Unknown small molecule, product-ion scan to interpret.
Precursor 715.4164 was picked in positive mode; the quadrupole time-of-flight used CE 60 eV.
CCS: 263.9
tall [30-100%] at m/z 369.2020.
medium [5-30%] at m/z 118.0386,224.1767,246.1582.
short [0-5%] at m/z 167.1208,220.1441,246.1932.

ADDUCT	[2M+Na]+
FORMULA	C17H26N6O2
SMILES	CCN1CCN(C2CCN(C(C)C(=O)Nc3ncccn3)CC2)C1=O
